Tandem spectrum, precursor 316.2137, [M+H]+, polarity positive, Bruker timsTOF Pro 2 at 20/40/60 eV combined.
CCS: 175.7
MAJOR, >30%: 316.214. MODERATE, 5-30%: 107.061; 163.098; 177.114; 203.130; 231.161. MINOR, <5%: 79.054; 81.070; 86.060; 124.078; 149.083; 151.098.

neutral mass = 315.2059
precursor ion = C17H26N5O+
fragments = 231.161 C13H19N4+, 203.130 C11H15N4+, 177.114 C9H13N4+, 163.098 C8H11N4+, 149.083 C7H9N4+
formula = C17H25N5O
rdbe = 8
groups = lactam; aniline nitrogen; pyrimidine
name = 1-{1-[6-(cyclopropylamino)pyrimidin-4-yl]azepan-4-yl}pyrrolidin-2-one
smiles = O=C1CCCN1C1CCCN(c2cc(NC3CC3)ncn2)CC1
